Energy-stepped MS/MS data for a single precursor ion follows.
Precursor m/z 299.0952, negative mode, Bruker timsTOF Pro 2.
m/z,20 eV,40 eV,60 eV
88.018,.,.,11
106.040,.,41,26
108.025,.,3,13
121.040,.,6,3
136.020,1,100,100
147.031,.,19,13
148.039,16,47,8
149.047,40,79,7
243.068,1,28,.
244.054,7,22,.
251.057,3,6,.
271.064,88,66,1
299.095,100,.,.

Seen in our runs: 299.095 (C15H12FN4O2-) tops the low-energy scan, 136.020 (C7H3FNO-) tops the high-energy scan.
ADDUCT: [M-H]-
FRAGMENTS: 271.064 C13H8FN4O2-, 149.047 C6H5N4O-, 147.031 C6H3N4O-, 136.020 C7H3FNO-, 108.025 C6H3FN-, 106.040 C5H4N3-
FORMULA: C15H13FN4O2
SMILES: Cc1noc2ncnc(NC3CCOc4ccc(F)cc43)c12
NAME: N-(6-fluoro-3,4-dihydro-2H-1-benzopyran-4-yl)-3-methyl-[1,2]oxazolo[5,4-d]pyrimidin-4-amine
